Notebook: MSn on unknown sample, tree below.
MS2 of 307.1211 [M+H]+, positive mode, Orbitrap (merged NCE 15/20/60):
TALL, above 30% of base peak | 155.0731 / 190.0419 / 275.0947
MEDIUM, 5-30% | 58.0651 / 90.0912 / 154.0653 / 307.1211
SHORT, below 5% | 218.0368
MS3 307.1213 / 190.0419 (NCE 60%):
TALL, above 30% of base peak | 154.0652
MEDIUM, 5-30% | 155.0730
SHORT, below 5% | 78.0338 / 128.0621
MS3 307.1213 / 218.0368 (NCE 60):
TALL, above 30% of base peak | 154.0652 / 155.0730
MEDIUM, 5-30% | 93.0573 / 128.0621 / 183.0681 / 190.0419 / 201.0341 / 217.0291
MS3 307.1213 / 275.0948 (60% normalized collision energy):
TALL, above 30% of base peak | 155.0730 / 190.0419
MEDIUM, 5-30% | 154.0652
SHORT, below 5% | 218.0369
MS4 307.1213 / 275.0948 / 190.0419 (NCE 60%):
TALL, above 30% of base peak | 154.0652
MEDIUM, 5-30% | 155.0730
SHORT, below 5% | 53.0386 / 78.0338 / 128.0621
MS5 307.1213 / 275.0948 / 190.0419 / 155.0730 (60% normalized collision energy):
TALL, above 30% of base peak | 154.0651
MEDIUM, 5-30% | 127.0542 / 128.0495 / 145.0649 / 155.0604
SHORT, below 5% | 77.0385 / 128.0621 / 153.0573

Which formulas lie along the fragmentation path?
C16H20ClN2O2+, minus C5H11NO2 gives C11H9ClN+
C16H20ClN2O2+, minus C4H11NO gives C12H9ClNO+
C16H20ClN2O2+, minus CH4O gives C15H16ClN2O+, minus C4H7NO gives C11H9ClN+, minus Cl gives C11H9N+
1. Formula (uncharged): C16H19ClN2O2
2. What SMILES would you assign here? COCCCNC(=O)Cc1cccn1-c1cccc(Cl)c1
3. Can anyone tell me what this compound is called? 2-[1-(3-chlorophenyl)-1H-pyrrol-2-yl]-N-(3-methoxypropyl)acetamide
